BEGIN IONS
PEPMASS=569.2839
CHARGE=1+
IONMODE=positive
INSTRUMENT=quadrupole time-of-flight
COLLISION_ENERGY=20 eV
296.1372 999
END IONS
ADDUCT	[2M+Na]+
FORMULA	C15H19N3O2
FRAGMENTS	296.1372 C15H19N3NaO2+
